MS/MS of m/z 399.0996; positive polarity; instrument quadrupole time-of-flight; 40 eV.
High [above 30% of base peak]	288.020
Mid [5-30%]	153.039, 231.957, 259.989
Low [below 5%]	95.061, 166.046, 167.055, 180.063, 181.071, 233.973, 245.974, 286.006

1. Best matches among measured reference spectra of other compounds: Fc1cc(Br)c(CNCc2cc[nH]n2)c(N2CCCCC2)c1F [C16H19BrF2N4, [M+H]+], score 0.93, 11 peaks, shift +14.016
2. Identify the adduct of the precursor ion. [M+H]+
3. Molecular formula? C17H21BrF2N4
4. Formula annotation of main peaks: 288.020 C12H13BrF2N+; 259.989 C10H9BrF2N+; 233.973 C8H7BrF2N+; 231.957 C8H5BrF2N+; 95.061 C5H7N2+
5. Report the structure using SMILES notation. Cn1nccc1CNCc1c(Br)cc(F)c(F)c1N1CCCCC1
